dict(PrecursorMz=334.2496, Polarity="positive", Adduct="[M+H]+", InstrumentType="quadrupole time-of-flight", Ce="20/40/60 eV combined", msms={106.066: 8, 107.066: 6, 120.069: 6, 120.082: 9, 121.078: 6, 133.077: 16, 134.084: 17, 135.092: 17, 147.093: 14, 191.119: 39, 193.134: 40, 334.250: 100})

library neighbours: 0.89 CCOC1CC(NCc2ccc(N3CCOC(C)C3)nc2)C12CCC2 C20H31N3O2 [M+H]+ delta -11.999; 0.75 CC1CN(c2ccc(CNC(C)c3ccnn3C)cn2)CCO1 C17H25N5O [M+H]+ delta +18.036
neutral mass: 333.2416
formula: C19H31N3O2
fragments: 193.134 C11H17N2O+, 191.119 C11H15N2O+, 135.092 C8H11N2+, 134.084 C8H10N2+, 133.077 C8H9N2+
smiles: CCOC1CC(NCc2ccc(N3CCOC(C)C3)nc2)C1(C)C
